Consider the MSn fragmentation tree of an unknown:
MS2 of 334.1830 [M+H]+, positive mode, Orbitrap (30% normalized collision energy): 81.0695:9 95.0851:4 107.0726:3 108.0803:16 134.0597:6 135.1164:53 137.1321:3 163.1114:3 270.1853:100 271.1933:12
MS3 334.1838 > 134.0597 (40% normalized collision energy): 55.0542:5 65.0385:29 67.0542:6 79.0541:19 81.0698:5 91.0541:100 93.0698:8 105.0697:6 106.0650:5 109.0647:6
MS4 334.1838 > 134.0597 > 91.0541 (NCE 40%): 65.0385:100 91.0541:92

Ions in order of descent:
C19H28NO2S+ -(C11H20OS)-> C8H8NO+ -(CHNO)-> C7H7+
What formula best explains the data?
C19H27NO2S
Write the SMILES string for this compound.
C[S+]([O-])Cc1cccc(NC(=O)C2CCC3CCCCC3C2)c1
Name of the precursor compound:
N-[3-(methanesulfinylmethyl)phenyl]-decahydronaphthalene-2-carboxamide
